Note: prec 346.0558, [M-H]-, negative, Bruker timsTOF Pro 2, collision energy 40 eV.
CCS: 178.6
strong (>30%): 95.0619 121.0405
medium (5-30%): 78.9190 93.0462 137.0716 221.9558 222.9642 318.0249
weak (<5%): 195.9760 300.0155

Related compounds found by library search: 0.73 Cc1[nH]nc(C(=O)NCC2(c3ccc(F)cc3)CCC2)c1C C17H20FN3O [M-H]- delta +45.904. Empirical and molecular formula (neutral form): C16H18BrN3O. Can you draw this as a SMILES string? Cc1cc(CC(=O)NC2(c3ccc(Br)cc3)CCC2)n[nH]1.
